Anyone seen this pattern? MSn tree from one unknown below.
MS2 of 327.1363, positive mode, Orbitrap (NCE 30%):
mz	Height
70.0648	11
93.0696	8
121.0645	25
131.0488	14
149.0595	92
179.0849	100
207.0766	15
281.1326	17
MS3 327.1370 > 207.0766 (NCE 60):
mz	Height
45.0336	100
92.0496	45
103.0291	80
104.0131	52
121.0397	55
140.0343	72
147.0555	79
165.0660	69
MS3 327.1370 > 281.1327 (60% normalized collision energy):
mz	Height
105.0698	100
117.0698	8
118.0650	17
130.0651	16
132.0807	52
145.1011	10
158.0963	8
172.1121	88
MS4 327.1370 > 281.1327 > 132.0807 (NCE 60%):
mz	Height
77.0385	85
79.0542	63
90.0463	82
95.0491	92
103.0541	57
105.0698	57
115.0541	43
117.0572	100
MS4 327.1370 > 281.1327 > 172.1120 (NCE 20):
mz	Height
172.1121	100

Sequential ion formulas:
C15H23N2O4S+ -(CH2O2)-> C14H21N2O2S+ -(C5H11NO2S)-> C9H10N+
C15H23N2O4S+ -(CH2O2)-> C14H21N2O2S+ -(C2H7NO2S)-> C12H14N+
Q: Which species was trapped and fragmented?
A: [M+H]+
Q: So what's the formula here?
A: C15H22N2O4S
Q: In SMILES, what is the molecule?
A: CCNS(=O)(=O)C1CCN(C(C(=O)O)c2ccccc2C)C1
